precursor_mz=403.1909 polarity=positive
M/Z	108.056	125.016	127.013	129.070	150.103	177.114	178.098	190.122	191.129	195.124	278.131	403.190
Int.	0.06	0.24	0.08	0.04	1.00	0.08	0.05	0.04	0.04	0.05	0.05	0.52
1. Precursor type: [M+H]+
2. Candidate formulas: C14H29F2N4O5P (-1.8 ppm), C21H27ClN4O2 (+3.4 ppm), C24H31FS2 (-3.7 ppm); 113 CHNOPSFCl formulas within 10 ppm
3. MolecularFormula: C21H27ClN4O2
4. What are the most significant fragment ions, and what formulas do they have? 195.124 C9H15N4O+; 177.114 C9H13N4+; 150.103 C8H12N3+; 125.016 C7H6Cl+; 108.056 C5H6N3+
5. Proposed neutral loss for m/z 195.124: C12H13ClO
6. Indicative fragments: 125.016 = chlorobenzyl
7. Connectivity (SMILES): Cn1ccc(N2CCCC(NCC3(c4ccccc4Cl)CCOCC3)C2=O)n1
8. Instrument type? Bruker timsTOF Pro 2
9. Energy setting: stepped 20/40/60 eV
10. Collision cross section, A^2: 198.3
